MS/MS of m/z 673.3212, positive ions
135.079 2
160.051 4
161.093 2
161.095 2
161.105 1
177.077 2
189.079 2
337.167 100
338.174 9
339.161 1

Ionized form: [2M+H]+. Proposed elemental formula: C19H20N4O2. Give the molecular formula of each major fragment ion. 337.167 C19H21N4O2+; 160.051 C8H6N3O+. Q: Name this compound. N-[(1R,2S)-2-(4-ethoxyphenyl)cyclopropyl]-2-methylpyrazolo[1,5-a]pyrimidine-3-carboxamide. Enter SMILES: CCOc1ccc(C2CC2NC(=O)c2c(C)nn3cccnc23)cc1. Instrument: Bruker timsTOF Pro 2. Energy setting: 20 eV. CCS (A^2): 249.9.
